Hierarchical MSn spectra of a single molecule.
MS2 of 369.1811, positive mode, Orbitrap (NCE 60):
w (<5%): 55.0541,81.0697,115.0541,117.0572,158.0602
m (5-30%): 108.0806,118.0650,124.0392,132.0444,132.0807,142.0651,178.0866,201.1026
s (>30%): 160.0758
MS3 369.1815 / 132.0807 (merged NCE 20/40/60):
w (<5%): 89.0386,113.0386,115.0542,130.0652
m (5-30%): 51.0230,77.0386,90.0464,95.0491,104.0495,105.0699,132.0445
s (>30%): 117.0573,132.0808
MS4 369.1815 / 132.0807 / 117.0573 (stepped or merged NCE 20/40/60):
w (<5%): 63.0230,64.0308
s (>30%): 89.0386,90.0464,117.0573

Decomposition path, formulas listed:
C21H25N2O4+, minus C12H15NO4 gives C9H10N+, minus CH3 gives C8H7N+
Adduct: [M+H]+
Formula: C21H24N2O4
Class: Indolizidines
Smiles: COC(=O)C1=COC(C)C2CN3CCC4(C(=O)Nc5ccccc54)C3CC12
Name: Mitraphylline
Main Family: Rubiaceae
